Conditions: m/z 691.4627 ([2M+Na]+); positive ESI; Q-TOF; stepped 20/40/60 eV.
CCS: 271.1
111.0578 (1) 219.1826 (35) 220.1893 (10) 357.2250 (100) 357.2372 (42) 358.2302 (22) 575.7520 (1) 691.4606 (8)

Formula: C18H30N4O2
Groups: tertiary amine; urea; piperidine
Name: 3-[(5-methyl-1,3-oxazol-4-yl)methyl]-1-{[1-(piperidin-1-yl)cyclohexyl]methyl}urea
Smiles: Cc1ocnc1CNC(=O)NCC1(N2CCCCC2)CCCCC1
